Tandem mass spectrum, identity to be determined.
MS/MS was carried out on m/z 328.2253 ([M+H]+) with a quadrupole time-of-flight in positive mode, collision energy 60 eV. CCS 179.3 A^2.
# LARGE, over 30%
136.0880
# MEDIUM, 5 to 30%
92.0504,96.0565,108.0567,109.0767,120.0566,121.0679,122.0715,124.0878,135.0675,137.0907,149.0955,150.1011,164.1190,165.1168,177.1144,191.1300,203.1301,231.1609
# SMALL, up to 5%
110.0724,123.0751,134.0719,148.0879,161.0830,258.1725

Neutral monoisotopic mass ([M+H]+): 328.2253 - 1.0073 = 327.2180 Da
Mass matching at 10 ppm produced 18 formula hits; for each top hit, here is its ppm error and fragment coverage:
C17H25N7 +2.7 ppm, 84%
C16H29N3O4 +6.8 ppm, 80%
C14H29N7S -7.6 ppm, 85%
Coverage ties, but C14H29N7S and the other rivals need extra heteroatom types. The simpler C17H25N7 is right (+2.7 ppm; RDBE 9).
Proposed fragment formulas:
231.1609 C13H19N4+, loss of C4H7N3
203.1301 C11H15N4+, loss of C6H11N3
191.1300 C10H15N4+, loss of C7H11N3
177.1144 C9H13N4+, loss of C8H13N3
164.1190 C9H14N3+, loss of C8H12N4
136.0880 C7H10N3+, loss of C10H16N4
120.0566 C6H6N3+, loss of C11H20N4
108.0567 C5H6N3+, loss of C12H20N4
96.0565 C4H6N3+, loss of C13H20N4
Everything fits CCn1cnnc1C1CCCN(c2cc(N3CCCC3)ncn2)C1, a C17H25N7 molecule.
